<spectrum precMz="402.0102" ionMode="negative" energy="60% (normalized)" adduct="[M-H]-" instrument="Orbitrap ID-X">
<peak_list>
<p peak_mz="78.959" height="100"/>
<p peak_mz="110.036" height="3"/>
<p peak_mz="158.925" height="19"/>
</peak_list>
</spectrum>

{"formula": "C9H15N3O11P2", "fragments": "158.925 HO6P2-; 110.036 C4H4N3O-; 78.959 O3P-", "np_class": "Carbohydrates; Nucleosides; Pyrimidine nucleos(t)ides", "smiles": "Nc1ccn(C2OC(COP(=O)(O)OP(=O)(O)O)C(O)C2O)c(=O)n1", "name": "Cytidine 5'-diphosphate", "reported_from": "Homo sapiens"}
